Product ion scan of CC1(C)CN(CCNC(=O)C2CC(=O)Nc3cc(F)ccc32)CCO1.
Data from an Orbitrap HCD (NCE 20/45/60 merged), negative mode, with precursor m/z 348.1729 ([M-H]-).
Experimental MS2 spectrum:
Mz: [164.0516, 348.1727, 162.0358, 146.0409, 134.0407, 180.0466, 310.1311, 190.0312, 136.0564, 149.0277, 41.9982]
h: [999, 849, 191, 157, 99, 85, 58, 46, 41, 30, 27]
ann: ["C9H7FNO-", "C18H23FN3O3-", "C9H5FNO-", "C9H5FN-", "C8H5FN-", "C9H7FNO2-", null, "C10H5FNO2-", "C8H7FN-", "C8H4FNO-", "CNO-"]
